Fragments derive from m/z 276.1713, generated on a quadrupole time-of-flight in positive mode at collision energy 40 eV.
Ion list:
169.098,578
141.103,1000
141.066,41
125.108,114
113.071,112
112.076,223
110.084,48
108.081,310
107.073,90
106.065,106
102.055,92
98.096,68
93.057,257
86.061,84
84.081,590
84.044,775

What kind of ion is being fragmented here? [M+H]+
What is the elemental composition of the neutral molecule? C15H21N3O2
Functional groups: imide; aniline nitrogen; urea; benzene ring
Structure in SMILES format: CC1C(=O)N(CC(C)N(C)c2ccccc2)C(=O)N1C
